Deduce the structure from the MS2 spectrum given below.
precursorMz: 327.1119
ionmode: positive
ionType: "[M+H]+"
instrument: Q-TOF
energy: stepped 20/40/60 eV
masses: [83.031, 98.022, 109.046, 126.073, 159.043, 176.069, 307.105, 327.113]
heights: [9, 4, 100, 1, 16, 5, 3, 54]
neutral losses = FH (hydrogen fluoride) to 307.105
formula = C16H14F4N2O
smiles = O=C(NCc1ccccc1F)NC(c1ccccc1)C(F)(F)F
